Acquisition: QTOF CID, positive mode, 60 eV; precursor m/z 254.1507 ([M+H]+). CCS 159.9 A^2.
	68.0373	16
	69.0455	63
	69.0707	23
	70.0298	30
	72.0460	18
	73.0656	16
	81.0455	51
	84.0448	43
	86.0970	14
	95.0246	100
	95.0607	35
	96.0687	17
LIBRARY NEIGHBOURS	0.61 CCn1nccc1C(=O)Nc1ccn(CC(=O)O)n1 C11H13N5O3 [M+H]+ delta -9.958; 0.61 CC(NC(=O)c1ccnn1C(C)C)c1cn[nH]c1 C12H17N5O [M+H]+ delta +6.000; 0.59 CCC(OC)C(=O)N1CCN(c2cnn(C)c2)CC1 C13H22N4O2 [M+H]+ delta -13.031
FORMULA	C12H19N3O3
PRECURSOR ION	C12H20N3O3+
FRAGMENTS	95.0607 C5H7N2+, 84.0448 C4H6NO+, 81.0455 C4H5N2+, 70.0298 C3H4NO+, 69.0455 C3H5N2+
DIAGNOSTIC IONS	86.0970 = leucine/isoleucine immonium
SMILES	CCC(C)C(NC(=O)CCn1ccnc1)C(=O)O
